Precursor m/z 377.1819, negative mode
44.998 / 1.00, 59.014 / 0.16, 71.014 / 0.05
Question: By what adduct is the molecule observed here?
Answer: [M+HCOO]-
Question: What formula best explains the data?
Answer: C16H28O7
Question: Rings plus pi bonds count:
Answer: 3
Question: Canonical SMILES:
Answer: C1(C)(O)CC=C(C(C)C)CC1OC1OC(CO)C(O)C(O)C1O
Question: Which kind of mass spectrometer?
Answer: Orbitrap ID-X
Question: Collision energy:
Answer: 60% (normalized)
